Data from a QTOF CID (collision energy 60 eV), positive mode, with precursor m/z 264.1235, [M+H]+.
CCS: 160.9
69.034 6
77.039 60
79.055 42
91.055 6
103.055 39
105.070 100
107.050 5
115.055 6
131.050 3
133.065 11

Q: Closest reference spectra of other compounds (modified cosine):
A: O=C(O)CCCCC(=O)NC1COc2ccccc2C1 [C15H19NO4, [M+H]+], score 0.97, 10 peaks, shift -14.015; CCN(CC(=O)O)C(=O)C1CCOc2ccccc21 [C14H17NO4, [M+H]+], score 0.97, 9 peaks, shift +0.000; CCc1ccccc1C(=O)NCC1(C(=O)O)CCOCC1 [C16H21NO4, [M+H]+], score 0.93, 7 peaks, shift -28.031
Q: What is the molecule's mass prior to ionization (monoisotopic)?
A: 263.1158
Q: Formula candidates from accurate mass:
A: C14H17NO4 (+1.8 ppm), C12H19F2NOS (+2.6 ppm), C12H14FN5O (-7.7 ppm), C5H16F3N7S (+8.5 ppm); 14 CHNOPSFCl formulas within 10 ppm
Q: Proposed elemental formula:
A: C14H17NO4
Q: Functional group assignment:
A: amide; alcohol; benzene ring
Q: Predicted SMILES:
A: O=C(NC1COCC1O)C1CCc2ccccc2O1
